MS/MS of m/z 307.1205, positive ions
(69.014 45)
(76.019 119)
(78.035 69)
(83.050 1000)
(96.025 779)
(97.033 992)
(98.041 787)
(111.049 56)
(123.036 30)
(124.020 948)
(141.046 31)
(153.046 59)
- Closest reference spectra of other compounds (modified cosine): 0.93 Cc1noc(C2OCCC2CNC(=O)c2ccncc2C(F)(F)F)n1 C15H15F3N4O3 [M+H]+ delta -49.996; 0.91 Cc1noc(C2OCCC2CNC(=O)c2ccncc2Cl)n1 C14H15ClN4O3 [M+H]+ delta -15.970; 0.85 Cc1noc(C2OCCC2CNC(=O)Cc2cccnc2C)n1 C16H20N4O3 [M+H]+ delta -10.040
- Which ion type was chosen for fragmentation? [M+H]+
- Formula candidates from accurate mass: C14H15FN4O3 (+1.3 ppm), C14H24ClO3P (-6.3 ppm), C15H24Cl2O2 (-6.9 ppm); 45 CHNOPSFCl formulas within 10 ppm
- Molecular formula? C14H15FN4O3
- Note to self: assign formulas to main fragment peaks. 153.046 C7H6FN2O+, 141.046 C6H6FN2O+, 124.020 C6H3FNO+, 123.036 C6H4FN2+, 98.041 C5H5FN+, 97.033 C5H4FN+, 96.025 C5H3FN+, 83.050 C5H7O+
- Elucidated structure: Cc1noc(C2OCCC2CNC(=O)c2ccncc2F)n1
- Which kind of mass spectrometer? Bruker timsTOF Pro 2
- Collision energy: 60 eV
- CCS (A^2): 168.8
